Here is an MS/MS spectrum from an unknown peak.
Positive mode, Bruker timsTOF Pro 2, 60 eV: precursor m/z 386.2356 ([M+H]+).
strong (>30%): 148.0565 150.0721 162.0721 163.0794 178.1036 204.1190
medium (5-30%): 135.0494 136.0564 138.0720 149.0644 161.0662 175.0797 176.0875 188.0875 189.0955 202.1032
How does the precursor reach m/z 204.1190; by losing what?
C8H14N4O
What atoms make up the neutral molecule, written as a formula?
C21H28FN5O
Rings/DBs:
10
Present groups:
alcohol; aniline nitrogen; benzene ring; piperidine; pyrimidine; aryl fluoride
Which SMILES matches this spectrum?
CC(Nc1cc(NCC2CC2)ncn1)c1cc(F)ccc1N1CCC(O)CC1
